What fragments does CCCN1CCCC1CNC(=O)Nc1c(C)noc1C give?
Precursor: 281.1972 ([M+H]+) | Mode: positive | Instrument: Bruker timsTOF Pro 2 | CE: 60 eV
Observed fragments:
low abundance:
67.056 [C5H7+]; 80.051 [C5H6N+]; 86.060 [C4H8NO+]; 96.081 [C6H10N+]; 97.077 [C5H9N2+]; 100.077 [C5H10NO+]
less abundant:
70.066 [C4H8N+]; 82.066 [C5H8N+]; 85.040 [C3H5N2O+]; 97.041 [C4H5N2O+]; 98.097 [C6H12N+]; 99.092 [C5H11N2+]; 112.113 [C7H14N+]; 127.087 [C6H11N2O+]
abundant:
84.082 [C5H10N+]; 126.128 [C8H16N+]
Ion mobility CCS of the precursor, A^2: 168.2
